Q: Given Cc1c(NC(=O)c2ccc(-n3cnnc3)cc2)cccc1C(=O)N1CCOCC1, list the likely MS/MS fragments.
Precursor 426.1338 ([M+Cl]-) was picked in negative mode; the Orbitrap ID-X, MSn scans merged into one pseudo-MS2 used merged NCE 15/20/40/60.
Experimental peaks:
44.998 9
68.025 25
117.046 84
176.035 5
245.093 9
372.146 5
380.079 10
390.157 100
